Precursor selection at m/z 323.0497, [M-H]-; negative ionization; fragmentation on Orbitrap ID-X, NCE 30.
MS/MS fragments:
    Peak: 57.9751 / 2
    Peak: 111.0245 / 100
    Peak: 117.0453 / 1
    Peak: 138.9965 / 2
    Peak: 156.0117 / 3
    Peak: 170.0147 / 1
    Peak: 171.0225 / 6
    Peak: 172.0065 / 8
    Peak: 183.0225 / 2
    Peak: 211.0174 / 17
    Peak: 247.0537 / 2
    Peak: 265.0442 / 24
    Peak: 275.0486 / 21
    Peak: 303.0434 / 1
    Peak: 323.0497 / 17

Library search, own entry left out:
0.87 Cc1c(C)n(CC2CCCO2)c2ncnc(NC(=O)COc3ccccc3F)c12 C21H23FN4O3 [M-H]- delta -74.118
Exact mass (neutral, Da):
324.0580
Give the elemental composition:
C14H13FN2O4S
Determine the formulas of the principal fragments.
275.0486 C13H11N2O3S-; 265.0442 C12H10FN2O2S-; 211.0174 C8H7N2O3S-; 171.0225 C6H7N2O2S-; 156.0117 C6H6NO2S-
Structure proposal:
COC(=O)c1sc(NC(=O)COc2ccccc2F)nc1C
